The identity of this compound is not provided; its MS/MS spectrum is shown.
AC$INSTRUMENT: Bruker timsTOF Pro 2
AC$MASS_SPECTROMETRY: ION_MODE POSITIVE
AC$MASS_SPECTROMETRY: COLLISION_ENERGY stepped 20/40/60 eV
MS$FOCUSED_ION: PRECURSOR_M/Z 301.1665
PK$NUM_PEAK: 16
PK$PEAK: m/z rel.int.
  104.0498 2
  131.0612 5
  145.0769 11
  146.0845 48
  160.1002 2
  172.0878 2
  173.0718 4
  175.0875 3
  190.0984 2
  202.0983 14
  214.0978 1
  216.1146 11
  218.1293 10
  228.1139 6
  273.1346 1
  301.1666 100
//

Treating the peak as [M+H]+ leaves a neutral of 301.1665 - 1.0073 = 300.1592 Da.
The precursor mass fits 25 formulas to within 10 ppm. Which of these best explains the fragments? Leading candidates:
C9H20N10S -0.3 ppm, 54%
C16H20N4O2 +2.0 ppm, 98%
C11H21ClN8 +4.8 ppm, 71%
C9H17FN10O +7.1 ppm, 100%
C9H25N4O5P +9.9 ppm, 52%
Parsimony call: C16H20N4O2 (+2.0 ppm, RDBE 9) beats C9H17FN10O, which covers the fragments equally but needs more heteroatom kinds.
Fragment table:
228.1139 C13H14N3O+, loss of C3H7NO
218.1293 C12H16N3O+, loss of C4H5NO
216.1146 C12H14N3O+, loss of C4H7NO
202.0983 C11H12N3O+, loss of C5H9NO
146.0845 C9H10N2+, loss of C7H11N2O2
145.0769 C9H9N2+, loss of C7H12N2O2
131.0612 C8H7N2+, loss of C8H14N2O2
Confirmed: CCN(C(=O)c1ccc2nc(C)n(C)c2c1)C1CCNC1=O (C16H20N4O2).
